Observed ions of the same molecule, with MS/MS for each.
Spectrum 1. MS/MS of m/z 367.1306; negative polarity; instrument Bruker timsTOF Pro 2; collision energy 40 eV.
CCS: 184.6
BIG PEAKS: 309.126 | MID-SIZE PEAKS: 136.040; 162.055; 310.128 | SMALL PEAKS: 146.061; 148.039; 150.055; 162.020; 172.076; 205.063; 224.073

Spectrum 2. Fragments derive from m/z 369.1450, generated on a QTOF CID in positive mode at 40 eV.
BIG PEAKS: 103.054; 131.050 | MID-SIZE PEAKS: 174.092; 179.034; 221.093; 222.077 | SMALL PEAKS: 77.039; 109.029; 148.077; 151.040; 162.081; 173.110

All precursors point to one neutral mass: 368.1379 from 367.1306 as [M-H]-, 368.1377 from 369.1450 as [M+H]+.
Which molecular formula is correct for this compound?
C20H20N2O5
Fragment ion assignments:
from the [M-H]- precursor, 309.126 C18H17N2O3-, 162.055 C9H8NO2-, 146.061 C9H8NO-, 136.040 C7H6NO2-
Putative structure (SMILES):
O=C(O)COc1cccc(C(=O)N2CCNC(=O)CC2c2ccccc2)c1
